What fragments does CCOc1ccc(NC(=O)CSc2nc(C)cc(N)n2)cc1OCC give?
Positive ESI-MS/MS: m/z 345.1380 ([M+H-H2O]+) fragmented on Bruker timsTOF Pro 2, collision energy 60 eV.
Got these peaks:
           No.    Product m/z         height
             1       135.0444            100
             2        77.0387             64
             3       107.0493             33
             4        92.0258             27
             5        79.0545              6
             6       160.0762              3
             7       204.1023              2
Collision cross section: 188.3
